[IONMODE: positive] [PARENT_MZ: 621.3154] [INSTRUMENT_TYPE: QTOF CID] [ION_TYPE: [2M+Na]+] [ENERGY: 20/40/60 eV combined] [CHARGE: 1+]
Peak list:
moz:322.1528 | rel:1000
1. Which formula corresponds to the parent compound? C17H21N3O2
2. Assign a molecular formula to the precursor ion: C34H42N6NaO4+
3. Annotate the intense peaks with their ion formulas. 322.1528 C17H21N3NaO2+
